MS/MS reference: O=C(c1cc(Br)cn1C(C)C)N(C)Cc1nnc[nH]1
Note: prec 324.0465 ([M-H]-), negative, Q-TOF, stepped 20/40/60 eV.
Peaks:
{"mz": [78.9189,143.9454,185.9936,200.9669,243.0137,324.0463],
 "abundance": [17,100,2,87,72,100]}
Collision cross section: 166.6
